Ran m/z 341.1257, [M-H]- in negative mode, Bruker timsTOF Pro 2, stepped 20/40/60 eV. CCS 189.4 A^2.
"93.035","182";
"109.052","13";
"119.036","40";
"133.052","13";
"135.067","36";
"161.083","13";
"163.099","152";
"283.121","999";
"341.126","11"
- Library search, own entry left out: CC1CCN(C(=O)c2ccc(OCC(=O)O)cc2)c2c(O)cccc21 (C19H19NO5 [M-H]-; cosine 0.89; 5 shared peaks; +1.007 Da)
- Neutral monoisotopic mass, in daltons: 342.1328
- Composition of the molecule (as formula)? C17H18N4O4
- In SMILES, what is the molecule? O=C(O)COc1ccc(C(=O)Nc2cncnc2N2CCCC2)cc1
- Name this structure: 2-(4-{[4-(pyrrolidin-1-yl)pyrimidin-5-yl]carbamoyl}phenoxy)acetic acid
